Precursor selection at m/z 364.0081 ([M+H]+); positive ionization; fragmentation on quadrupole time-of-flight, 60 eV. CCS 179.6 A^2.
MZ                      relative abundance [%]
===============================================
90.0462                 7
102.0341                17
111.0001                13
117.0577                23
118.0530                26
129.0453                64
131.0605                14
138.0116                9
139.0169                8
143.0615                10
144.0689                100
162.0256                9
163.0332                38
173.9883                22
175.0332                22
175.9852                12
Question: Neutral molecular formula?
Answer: C16H11Cl2N3OS
Question: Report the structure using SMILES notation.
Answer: O=C(CSc1ncnc2ccccc12)Nc1c(Cl)cccc1Cl
